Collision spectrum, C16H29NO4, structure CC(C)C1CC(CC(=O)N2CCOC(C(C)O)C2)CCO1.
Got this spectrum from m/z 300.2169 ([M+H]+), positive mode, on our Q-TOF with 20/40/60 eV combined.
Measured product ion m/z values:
strong (>30%): 132.1023 [C6H14NO2+] 300.2175 [C16H30NO4+]
medium (5-30%): 81.0701 [C6H9+] 86.0601 [C4H8NO+] 91.0544 [C7H7+] 107.0859 [C8H11+] 109.1019 [C8H13+] 114.0920 [C6H12NO+] 121.0653 [C8H9O+] 123.1172 [C9H15+] 169.1226 [C10H17O2+] 192.1019 [C11H14NO2+] 282.2072 [C16H28NO3+]
weak (<5%): 67.0540 [C5H7+] 95.0860 [C7H11+] 164.1075 [C10H14NO+]
